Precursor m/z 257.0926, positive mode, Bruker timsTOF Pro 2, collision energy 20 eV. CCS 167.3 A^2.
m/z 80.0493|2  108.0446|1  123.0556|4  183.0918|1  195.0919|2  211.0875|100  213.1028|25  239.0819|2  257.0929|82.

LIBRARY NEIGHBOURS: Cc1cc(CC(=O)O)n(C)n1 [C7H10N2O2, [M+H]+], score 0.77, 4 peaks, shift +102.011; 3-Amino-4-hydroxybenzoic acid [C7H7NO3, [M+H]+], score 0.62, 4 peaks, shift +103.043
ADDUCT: [M+H]+
CANDIDATE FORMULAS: C9H15F3N2OS (-1.5 ppm), C14H12N2O3 (+2.1 ppm), C12H9FN6 (-7.6 ppm); 26 CHNOPSFCl formulas within 10 ppm
FORMULA: C14H12N2O3
SMILES: O=C(NC(C(=O)O)c1ccccc1)c1ccncc1
